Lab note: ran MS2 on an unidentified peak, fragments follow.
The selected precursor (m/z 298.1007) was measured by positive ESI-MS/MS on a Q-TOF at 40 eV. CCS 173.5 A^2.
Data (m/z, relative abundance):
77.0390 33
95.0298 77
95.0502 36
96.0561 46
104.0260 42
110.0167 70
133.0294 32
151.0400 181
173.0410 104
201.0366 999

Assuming [M+H]+, what neutral mass results? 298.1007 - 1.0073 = 297.0934 Da.
Accurate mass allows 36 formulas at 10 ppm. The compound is C13H13F2N3O3 (+3.1 ppm, 8 rings plus double bonds).
Assigned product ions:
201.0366 C9H7F2O3+, loss of C4H7N3
173.0410 C8H7F2O2+, loss of C5H7N3O
151.0400 C8H7O3+, loss of C5H7F2N3
96.0561 C4H6N3+, loss of C9H8F2O3
77.0390 C6H5+, loss of C7H9F2N3O3; phenyl
Product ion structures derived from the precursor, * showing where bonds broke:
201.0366 *C(=O)c1ccc(OC)c(OC(F)F)c1
173.0410 *c1ccc(OC)c(OC(F)F)c1
151.0400 *Oc1cc(C(*)=O)ccc1OC
96.0561 *Nc1cnn(C)c1
With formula C13H13F2N3O3, the structure that explains the spectrum is c1(C(=O)Nc2cnn(C)c2)ccc(OC)c(OC(F)F)c1.
